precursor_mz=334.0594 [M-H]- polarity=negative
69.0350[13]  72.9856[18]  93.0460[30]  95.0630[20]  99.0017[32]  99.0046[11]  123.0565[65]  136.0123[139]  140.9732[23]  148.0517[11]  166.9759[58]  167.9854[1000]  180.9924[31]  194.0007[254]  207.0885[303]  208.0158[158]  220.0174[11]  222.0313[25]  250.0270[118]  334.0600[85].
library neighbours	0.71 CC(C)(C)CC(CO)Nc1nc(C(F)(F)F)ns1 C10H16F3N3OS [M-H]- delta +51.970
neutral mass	335.0664
formula	C11H12F3N5O2S
precursor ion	C11H11F3N5O2S-
fragments	250.0270 C8H7F3N3OS-; 208.0158 C6H5F3N3S-; 194.0007 C5H3F3N3S-; 167.9854 C3HF3N3S-; 123.0565 C6H7N2O-
smiles	Cc1noc(C2CCC(CNc3nc(C(F)(F)F)ns3)O2)n1
name	N-{[(2R,5S)-5-(3-methyl-1,2,4-oxadiazol-5-yl)oxolan-2-yl]methyl}-3-(trifluoromethyl)-1,2,4-thiadiazol-5-amine
instrument	Bruker timsTOF Pro 2
collision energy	40 eV
ccs	172.6
